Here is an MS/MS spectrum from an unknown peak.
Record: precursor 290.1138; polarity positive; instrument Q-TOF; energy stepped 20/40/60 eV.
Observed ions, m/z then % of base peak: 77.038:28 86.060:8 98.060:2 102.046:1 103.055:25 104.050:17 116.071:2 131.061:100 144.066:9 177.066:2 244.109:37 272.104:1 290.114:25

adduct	[M+H]+
formula	C14H15N3O4
smiles	O=C(O)C1COCCN1C(=O)Cn1ncc2ccccc21
